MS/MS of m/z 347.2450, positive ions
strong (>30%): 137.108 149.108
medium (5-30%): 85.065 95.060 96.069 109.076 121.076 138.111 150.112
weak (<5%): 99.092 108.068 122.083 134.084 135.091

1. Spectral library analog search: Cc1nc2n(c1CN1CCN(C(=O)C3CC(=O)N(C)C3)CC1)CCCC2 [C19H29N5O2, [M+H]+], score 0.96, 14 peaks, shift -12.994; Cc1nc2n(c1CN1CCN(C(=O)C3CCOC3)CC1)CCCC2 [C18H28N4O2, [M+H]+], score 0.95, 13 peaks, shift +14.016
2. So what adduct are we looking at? [M+H]+
3. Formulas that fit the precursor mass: C17H35N2O3P (-2.3 ppm), C19H30N4O2 (+2.4 ppm), C18H34O6 (+6.3 ppm); 16 CHNOPSFCl formulas within 10 ppm
4. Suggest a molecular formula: C19H30N4O2
5. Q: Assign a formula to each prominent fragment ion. 149.108 C9H13N2+, 137.108 C8H13N2+, 121.076 C7H9N2+, 109.076 C6H9N2+, 108.068 C6H8N2+, 96.069 C5H8N2+, 95.060 C5H7N2+, 85.065 C5H9O+
6. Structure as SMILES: Cc1nc2n(c1CN1CCN(C(=O)C3OCCC3C)CC1)CCCC2
7. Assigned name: 1-({2-methyl-5H,6H,7H,8H-imidazo[1,2-a]pyridin-3-yl}methyl)-4-(3-methyloxolane-2-carbonyl)piperazine
8. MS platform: Bruker timsTOF Pro 2
9. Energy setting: 60 eV
10. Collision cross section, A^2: 189.4
